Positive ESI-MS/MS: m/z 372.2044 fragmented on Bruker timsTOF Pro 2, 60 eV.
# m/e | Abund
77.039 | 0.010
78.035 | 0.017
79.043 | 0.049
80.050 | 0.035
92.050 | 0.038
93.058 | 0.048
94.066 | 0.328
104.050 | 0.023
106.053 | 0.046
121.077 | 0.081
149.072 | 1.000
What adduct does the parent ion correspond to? [M+H]+. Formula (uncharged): C19H25N5O3. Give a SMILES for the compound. CN(C)c1ccc(C(=O)N2CCCCC2c2nnc(C3CCCO3)o2)cn1.
